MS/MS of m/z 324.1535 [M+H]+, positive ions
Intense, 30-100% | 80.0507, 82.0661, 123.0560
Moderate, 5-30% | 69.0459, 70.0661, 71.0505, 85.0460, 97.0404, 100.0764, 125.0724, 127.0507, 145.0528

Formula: C13H20F3N3O3
Fragments: 127.0507 C5H7N2O2+; 100.0764 C5H10NO+; 85.0460 C5H6F+; 82.0661 C5H8N+; 71.0505 C4H7O+; 70.0661 C4H8N+; 69.0459 C3H5N2+
Groups: lactam, urea, piperidine, morpholine, trifluoromethyl
Smiles: CC(C)C(NC(=O)N1CCC2OCC(=O)NC2C1)C(F)(F)F
Instrument: Bruker timsTOF Pro 2
Collision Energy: 60 eV
Ccs: 166.9
